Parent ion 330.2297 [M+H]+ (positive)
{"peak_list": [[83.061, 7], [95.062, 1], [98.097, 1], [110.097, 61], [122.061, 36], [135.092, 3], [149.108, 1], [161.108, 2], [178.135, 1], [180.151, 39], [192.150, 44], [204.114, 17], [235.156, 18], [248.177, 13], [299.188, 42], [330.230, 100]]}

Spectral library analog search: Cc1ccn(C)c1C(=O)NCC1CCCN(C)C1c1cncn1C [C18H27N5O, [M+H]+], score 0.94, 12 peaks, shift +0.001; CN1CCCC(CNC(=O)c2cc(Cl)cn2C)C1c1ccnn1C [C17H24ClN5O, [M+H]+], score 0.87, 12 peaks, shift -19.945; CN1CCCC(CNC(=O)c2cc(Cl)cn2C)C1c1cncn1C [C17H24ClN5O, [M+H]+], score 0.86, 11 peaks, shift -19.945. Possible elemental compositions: C10H29ClFN9 (+1.7 ppm), C18H27N5O (+2.6 ppm), C17H32ClN3O (-2.9 ppm), C13H27F4N5 (+6.6 ppm), C15H31N5OS (-7.6 ppm); 10 CHNOPSFCl formulas within 10 ppm. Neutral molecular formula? C18H27N5O. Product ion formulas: 299.188 C17H23N4O+; 192.150 C11H18N3+; 110.097 C7H12N+. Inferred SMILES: Cc1ccc(C(=O)NCC2CCCN(C)C2c2cncn2C)n1C. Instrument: Bruker timsTOF Pro 2. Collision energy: 20 eV. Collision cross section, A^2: 183.3.
